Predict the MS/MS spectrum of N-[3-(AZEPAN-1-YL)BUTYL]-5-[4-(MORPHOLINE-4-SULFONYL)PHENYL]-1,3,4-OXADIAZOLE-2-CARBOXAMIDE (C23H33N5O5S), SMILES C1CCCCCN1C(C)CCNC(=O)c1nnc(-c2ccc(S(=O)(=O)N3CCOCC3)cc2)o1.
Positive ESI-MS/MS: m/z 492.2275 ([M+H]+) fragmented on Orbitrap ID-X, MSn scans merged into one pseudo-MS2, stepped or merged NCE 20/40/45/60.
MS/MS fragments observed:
197.165 100
100.112 100
55.054 43
296.070 28
146.047 22
80.049 19
124.021 18
86.060 9
